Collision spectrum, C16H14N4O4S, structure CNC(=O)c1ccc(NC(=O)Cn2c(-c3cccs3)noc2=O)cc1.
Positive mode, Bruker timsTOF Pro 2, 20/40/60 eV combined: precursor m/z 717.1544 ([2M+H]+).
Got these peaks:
359.0810 / 1.000 <C16H15N4O4S+>
328.0386 / 0.385 <C15H10N3O4S+>
137.0179 / 0.132 <C6H5N2S+>
315.0910 / 0.109 <C15H15N4O2S+>
188.0820 / 0.081
151.0864 / 0.035 <C8H11N2O+>
Collision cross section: 264.0
